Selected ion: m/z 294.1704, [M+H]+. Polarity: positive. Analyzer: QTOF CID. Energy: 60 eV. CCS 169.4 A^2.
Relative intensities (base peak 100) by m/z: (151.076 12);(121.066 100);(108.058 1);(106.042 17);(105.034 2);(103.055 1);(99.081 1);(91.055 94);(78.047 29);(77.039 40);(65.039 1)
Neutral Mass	293.1627
Precursor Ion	C16H24NO4+
Fragments	121.066 C8H9O+; 106.042 C7H6O+; 91.055 C7H7+; 78.047 C6H6+; 77.039 C6H5+
Diagnostic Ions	121.066 = methoxybenzyl; 91.055 = benzyl/tropylium; 77.039 = phenyl
Formula	C16H23NO4
Rdbe	6
Groups	amide; methoxy; benzene ring
Smiles	COc1ccc(CNC(=O)C2CCCOC2C)c(OC)c1
